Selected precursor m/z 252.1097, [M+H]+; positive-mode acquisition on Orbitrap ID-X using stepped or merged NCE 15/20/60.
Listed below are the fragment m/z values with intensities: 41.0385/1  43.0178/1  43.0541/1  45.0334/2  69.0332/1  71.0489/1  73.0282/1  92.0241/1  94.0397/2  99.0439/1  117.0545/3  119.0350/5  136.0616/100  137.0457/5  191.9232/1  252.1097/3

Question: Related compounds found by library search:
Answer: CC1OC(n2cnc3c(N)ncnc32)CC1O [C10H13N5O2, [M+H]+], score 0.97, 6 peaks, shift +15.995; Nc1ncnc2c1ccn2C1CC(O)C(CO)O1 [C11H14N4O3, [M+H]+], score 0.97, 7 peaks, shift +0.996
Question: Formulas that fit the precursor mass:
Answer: C7H14FN5O4 (-2.2 ppm), C10H13N5O3 (+2.3 ppm), C8H15F2N5S (+3.2 ppm), C10H21NO2S2 (+4.2 ppm), C8H18N3O4P (-4.3 ppm); 6 CHNOPSFCl formulas within 5 ppm
Question: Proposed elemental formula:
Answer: C10H13N5O3
Question: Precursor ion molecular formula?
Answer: C10H14N5O3+
Question: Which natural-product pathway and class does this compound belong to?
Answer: Carbohydrates > Nucleosides
Question: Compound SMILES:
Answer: Nc1ncnc2c1ncn2C1CC(O)C(CO)O1
Question: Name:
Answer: 2'-deoxyadenosine
